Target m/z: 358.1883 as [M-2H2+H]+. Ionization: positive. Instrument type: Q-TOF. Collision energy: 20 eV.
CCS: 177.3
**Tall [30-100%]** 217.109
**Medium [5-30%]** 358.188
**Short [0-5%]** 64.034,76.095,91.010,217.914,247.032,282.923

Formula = C18H27N5O3
Fragments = 217.109 C11H13N4O+
Smiles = Cc1cc(CNC(=O)N2CCCC(C)(C(=O)O)C2)nc(N2CCCC2)n1
